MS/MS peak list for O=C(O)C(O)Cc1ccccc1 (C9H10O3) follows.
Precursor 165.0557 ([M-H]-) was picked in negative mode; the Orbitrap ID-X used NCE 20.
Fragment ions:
mz=72.9927 ab=18 ion=C2HO3-
mz=91.0549 ab=2 ion=C7H7-
mz=119.0500 ab=20 ion=C8H7O-
mz=147.0450 ab=100 ion=C9H7O2-
mz=165.0555 ab=33 ion=C9H9O3-
